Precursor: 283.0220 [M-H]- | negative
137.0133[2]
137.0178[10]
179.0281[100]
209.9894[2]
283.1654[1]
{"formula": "C11H12N2O3S2", "fragments": "179.0281 C8H7N2OS-; 137.0178 C6H5N2S-", "smiles": "Cc1csc2nc(CSC(C)C(=O)O)cc(=O)n12", "name": "2-[({3-methyl-5-oxo-5H-[1,3]thiazolo[3,2-a]pyrimidin-7-yl}methyl)sulfanyl]propanoic acid", "instrument": "Bruker timsTOF Pro 2", "collision_energy": "20 eV", "ccs": "173.7"}
